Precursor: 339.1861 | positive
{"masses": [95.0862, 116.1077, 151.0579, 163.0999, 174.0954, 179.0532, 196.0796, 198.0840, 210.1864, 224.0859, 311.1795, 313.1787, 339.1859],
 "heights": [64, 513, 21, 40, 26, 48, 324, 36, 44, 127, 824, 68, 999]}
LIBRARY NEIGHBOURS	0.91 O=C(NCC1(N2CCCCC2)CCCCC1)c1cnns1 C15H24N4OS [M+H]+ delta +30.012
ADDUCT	[M+H]+
NEUTRAL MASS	338.1776
FORMULA	C16H26N4O2S
FRAGMENTS	224.0859 C10H14N3OS+; 116.1077 C6H14NO+; 95.0862 C7H11+
NAME	N-{[1-(2,2-dimethylmorpholin-4-yl)cyclohexyl]methyl}-1,2,3-thiadiazole-5-carboxamide
SMILES	c1nnsc1C(=O)NCC1(N2CCOC(C)(C)C2)CCCCC1
INSTRUMENT	Bruker timsTOF Pro 2
COLLISION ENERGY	20 eV
CCS	180.5
